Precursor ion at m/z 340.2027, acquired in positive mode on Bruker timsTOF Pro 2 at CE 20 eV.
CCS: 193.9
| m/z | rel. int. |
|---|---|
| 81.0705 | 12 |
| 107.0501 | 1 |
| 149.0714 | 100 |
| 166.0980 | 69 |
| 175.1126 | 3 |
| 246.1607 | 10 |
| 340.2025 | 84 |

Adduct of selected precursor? [M+H]+
Formulas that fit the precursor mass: C13H25N9S (+0.2 ppm), C14H31Cl2N5 (-0.7 ppm), C17H26FN3O3 (-1.2 ppm), C20H25N3O2 (+2.2 ppm), C13H22FN9O (+6.7 ppm); 29 CHNOPSFCl formulas within 10 ppm
Molecular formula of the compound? C20H25N3O2
Structure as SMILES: O=C(NC1CCC(Oc2ccccc2)CC1)c1cc2n(n1)CCCC2
Compound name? N-[(1r,4r)-4-phenoxycyclohexyl]-4H,5H,6H,7H-pyrazolo[1,5-a]pyridine-2-carboxamide
